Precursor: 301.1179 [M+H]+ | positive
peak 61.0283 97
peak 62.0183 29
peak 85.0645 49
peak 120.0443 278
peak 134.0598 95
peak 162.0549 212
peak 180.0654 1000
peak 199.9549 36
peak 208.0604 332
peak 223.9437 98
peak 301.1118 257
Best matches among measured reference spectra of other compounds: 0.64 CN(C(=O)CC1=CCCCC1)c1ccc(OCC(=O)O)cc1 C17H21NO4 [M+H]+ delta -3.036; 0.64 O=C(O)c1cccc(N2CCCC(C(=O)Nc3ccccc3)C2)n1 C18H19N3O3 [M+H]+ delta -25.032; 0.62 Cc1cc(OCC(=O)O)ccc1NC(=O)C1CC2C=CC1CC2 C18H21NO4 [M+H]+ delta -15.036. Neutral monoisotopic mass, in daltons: 300.1110. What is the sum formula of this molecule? C16H16N2O4. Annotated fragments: 208.0604 C10H10NO4+; 180.0654 C9H10NO3+; 162.0549 C9H8NO2+; 120.0443 C7H6NO+; 61.0283 C2H5O2+. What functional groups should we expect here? amide, alcohol, benzene ring. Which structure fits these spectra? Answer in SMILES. O=C(Nc1ccccc1)C(O)C(O)C(=O)Nc1ccccc1. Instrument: Orbitrap ID-X. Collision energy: NCE 20%.
